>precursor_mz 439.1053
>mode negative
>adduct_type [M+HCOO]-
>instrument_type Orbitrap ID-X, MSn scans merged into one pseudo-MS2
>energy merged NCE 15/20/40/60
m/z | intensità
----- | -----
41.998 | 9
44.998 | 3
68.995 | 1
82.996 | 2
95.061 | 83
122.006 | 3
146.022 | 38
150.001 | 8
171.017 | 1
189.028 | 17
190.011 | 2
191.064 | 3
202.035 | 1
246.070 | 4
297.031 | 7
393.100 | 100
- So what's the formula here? C18H17F3N4OS
- Annotation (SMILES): n1cc(C(=O)NCC(c2ccsc2)n2nc(C)cc2C)ccc1C(F)(F)F
